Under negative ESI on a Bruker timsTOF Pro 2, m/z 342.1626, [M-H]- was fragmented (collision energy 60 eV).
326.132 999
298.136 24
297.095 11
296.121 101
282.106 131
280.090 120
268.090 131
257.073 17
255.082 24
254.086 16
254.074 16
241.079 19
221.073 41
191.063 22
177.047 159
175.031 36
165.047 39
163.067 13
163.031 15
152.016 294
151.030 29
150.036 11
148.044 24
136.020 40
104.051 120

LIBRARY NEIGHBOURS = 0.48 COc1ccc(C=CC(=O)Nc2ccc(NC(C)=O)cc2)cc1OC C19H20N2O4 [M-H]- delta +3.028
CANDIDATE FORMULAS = C20H26NO2P (-0.7 ppm), C19H22FN3O2 (+0.8 ppm), C21H26ClNO (-1.2 ppm), C11H21N9O4 (-5.2 ppm), C15H18FN9 (+8.6 ppm); 42 CHNOPSFCl formulas within 10 ppm
FORMULA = C19H22FN3O2
PRECURSOR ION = C19H21FN3O2-
FRAGMENTS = 326.132 C18H17FN3O2-; 282.106 C16H13FN3O-; 268.090 C15H11FN3O-; 177.047 C9H6FN2O-; 104.051 C7H6N-
SMILES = CN(C)c1ccc(C(=O)Nc2cc(F)cc(N3CCOCC3)c2)cc1
